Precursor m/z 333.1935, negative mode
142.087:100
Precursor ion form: [M-H]-. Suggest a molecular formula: C17H26N4O3. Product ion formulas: 142.087 C7H12NO2-. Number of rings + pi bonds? 7. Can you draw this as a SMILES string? CC1CC(C(=O)O)CN(C(=O)NCc2c(C3CCC3)cnn2C)C1. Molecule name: 1-{[(4-cyclobutyl-1-methyl-1H-pyrazol-5-yl)methyl]carbamoyl}-5-methylpiperidine-3-carboxylic acid. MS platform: Bruker timsTOF Pro 2. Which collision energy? 40 eV. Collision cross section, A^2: 192.3.
